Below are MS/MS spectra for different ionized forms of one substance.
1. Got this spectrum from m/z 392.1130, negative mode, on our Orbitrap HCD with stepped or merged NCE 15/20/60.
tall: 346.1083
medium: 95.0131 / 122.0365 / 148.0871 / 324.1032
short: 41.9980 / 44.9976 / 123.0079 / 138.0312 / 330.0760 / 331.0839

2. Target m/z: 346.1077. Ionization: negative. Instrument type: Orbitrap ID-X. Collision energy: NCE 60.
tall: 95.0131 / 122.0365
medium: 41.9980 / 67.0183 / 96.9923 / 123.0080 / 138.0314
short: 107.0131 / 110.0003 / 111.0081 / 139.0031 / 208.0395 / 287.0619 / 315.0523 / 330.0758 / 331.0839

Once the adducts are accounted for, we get 347.1148 from 392.1130 as [M+HCOO]-, 347.1150 from 346.1077 as [M-H]-.
Formula: C21H17NO4
Which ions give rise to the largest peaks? from the [M-H]- precursor, 331.0839 C20H13NO4-; 330.0758 C20H12NO4-; 122.0365 C7H6O2-; 41.9980 CNO-
Structural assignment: COc1cc(OC)cc(C(=O)Nc2ccc3c(c2)oc2ccccc23)c1
